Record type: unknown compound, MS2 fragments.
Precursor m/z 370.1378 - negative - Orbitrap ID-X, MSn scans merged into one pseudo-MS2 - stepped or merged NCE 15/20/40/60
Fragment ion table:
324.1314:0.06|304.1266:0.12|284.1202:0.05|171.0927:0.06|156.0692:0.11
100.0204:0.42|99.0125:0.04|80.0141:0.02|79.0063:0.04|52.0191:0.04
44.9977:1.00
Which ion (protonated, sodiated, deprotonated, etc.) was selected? [M+HCOO]-. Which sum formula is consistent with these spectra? C16H18F3N3O. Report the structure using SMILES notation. c1cc(CCNC(=O)CCC(F)(F)F)ccc1-c1ccnn1C.
